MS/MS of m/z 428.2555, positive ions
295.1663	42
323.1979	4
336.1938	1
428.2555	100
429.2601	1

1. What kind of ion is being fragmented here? [M+H]+
2. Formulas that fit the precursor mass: C19H36F3N3O2S (+0.4 ppm), C25H29N7 (-0.5 ppm), C21H40ClF2NOS (-1.2 ppm), C24H39ClFNS (+1.5 ppm), C20H37F3NO3P (+4.5 ppm); 35 CHNOPSFCl formulas within 5 ppm
3. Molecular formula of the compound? C25H29N7
4. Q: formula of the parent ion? C25H30N7+
5. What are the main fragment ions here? 323.1979 C18H23N6+, 295.1663 C16H19N6+
6. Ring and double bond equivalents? 15
7. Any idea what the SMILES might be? Cc1ccc(Nc2nc(N3CCN(Cc4ccccc4)CC3)nc3c2cnn3C)cc1C
8. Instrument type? Orbitrap ID-X
9. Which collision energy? NCE 20
